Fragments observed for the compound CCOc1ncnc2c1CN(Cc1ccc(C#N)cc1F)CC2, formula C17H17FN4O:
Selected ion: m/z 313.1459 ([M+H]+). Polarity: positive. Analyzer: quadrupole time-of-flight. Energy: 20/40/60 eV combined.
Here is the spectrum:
Abundant (> 30 %): 123.056 [C6H7N2O+] / 151.087 [C8H11N2O+] / 313.146 [C17H18FN4O+] / 134.041 [C8H5FN+]
Less abundant (5–30 %): 96.045 / 68.050 [C4H6N+] / 95.061 [C5H7N2+] / 107.030 [C7H4F+]
Collision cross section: 179.2
